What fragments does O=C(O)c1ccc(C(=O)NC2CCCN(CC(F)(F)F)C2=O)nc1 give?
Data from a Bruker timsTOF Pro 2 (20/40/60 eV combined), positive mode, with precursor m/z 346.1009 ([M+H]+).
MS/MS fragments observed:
- >30%: 152.0684 [C6H9F3N+]	346.1015 [C14H15F3N3O4+]
- 5-30%: 110.0215 [C3H3F3N+]	112.0372 [C3H5F3N+]	122.0241 [C6H4NO2+]	180.0636 [C7H9F3NO+]	328.0904 [C14H13F3N3O3+]
- <5%: 83.0105 [C2H2F3+]	149.0347 [C7H5N2O2+]	160.0569 [C7H8F2NO+]	300.0949 [C13H13F3N3O2+]
Collision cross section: 174.7
